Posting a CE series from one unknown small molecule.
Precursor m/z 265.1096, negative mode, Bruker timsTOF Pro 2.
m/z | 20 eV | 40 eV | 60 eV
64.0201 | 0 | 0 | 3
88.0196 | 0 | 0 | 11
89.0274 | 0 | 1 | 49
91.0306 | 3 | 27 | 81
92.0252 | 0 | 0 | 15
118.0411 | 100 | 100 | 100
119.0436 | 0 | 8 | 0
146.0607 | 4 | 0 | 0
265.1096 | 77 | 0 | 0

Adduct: [M-H]-
Fragments: 118.0411 C6H4N3-
Formula: C15H14N4O
Smiles: C(=O)(Nc1ccc(C)cc1C)c1ccc2nncn2c1
